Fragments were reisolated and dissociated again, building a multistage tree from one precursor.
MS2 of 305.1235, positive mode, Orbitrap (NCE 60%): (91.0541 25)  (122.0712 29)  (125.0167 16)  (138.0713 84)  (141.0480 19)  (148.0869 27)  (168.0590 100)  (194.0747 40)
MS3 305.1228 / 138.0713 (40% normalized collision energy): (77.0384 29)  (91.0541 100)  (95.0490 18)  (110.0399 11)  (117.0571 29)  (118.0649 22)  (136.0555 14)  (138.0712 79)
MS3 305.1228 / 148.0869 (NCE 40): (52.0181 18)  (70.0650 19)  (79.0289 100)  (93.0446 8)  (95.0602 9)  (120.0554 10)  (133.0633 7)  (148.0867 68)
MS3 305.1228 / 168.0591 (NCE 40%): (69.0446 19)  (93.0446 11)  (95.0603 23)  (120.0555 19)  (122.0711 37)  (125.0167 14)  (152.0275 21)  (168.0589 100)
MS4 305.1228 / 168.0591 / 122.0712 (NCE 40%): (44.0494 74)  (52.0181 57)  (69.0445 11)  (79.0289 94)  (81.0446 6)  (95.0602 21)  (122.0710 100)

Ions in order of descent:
C15H18FN4S+, minus C7H9N3S gives C8H9FN+
C15H18FN4S+, minus C7H8FNS gives C8H10N3+
C15H18FN4S+, minus C8H8FN gives C7H10N3S+, minus CH2S gives C6H8N3+
Adduct	[M+H]+
Formula	C15H17FN4S
Smiles	CSc1nccc(N2CCN(c3ccccc3F)CC2)n1
